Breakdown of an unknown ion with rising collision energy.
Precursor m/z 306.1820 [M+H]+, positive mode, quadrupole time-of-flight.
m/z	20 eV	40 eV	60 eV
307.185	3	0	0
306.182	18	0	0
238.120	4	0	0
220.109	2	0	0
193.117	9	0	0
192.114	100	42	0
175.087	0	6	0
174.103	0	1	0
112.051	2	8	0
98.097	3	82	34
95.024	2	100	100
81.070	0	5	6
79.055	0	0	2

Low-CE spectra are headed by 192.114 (C10H14N3O+); high-CE spectra are headed by 95.024 (C4H3N2O+).
Formula	C16H23N3O3
Smiles	O=C(NC1(C(=O)O)CCCCC1)c1ccnn1CC1CCC1
